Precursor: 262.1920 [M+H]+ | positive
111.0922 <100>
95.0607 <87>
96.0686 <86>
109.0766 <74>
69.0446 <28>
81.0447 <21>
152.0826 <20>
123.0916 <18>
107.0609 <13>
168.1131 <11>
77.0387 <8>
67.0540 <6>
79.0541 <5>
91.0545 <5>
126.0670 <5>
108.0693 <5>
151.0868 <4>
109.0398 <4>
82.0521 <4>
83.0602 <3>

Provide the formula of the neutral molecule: C15H23N3O. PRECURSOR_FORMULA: C15H24N3O+. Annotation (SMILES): CC(C)c1nccn1CC(=O)NC(C1CC1)C1CC1. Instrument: Bruker timsTOF Pro 2. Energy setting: 60 eV. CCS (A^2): 167.1.
